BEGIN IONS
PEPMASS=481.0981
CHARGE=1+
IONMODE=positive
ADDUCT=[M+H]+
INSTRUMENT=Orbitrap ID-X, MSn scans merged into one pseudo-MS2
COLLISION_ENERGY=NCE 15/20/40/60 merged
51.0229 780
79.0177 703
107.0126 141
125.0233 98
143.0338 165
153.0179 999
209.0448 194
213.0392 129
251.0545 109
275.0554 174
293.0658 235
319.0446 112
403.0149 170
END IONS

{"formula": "C21H20O13", "groups": "ester; lactone; phenol; alcohol; methoxy; benzene ring", "name": "11-o-Galloylbergenin", "smiles": "COc1c(O)cc2c(c1O)C1OC(COC(=O)c3cc(O)c(O)c(O)c3)C(O)C(O)C1OC2=O", "reported_from": "Peltophorum africanum, Mallotus japonicus, Lotus japonicus, Lotus corniculatus, among others"}
